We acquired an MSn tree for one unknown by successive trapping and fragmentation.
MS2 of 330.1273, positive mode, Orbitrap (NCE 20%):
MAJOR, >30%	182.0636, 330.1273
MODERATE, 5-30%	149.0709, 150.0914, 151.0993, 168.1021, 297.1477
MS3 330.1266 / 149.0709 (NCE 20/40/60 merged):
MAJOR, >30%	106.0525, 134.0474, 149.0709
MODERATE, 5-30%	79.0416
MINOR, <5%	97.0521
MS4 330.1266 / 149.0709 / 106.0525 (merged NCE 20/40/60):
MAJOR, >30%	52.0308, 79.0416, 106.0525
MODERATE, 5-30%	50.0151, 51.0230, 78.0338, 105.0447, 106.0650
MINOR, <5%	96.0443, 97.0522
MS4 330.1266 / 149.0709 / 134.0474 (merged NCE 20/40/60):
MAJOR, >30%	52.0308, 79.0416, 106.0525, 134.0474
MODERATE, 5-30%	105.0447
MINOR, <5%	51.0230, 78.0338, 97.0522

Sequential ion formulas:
C17H20N3O2S+, minus C9H11NOS gives C8H9N2O+, minus C2H3O gives C6H6N2+
C17H20N3O2S+, minus C9H11NOS gives C8H9N2O+, minus CH3 gives C7H6N2O+
Adduct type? [M+H]+. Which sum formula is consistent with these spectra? C17H19N3O2S. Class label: Organoheterocyclic compounds > Benzimidazoles. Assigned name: Ufiprazole. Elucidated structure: COc1ccc2nc(SCc3ncc(C)c(OC)c3C)[nH]c2c1.
